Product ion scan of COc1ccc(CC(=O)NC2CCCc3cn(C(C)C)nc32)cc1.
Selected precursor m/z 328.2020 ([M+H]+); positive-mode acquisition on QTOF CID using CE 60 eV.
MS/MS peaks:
"Ion m/z","Abundance","annotation"
"121.0766","100","C7H9N2+"
"94.0658","26","C6H8N+"
"77.0391","6","C6H5+"
"104.0501","5","C7H6N+"
"80.0500","4","C5H6N+"
"163.1236","3","C10H15N2+"
"106.0531","3","C6H6N2+"
"119.0613","2","C7H7N2+"
"93.0579","2","C6H7N+"
Collision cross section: 182.8
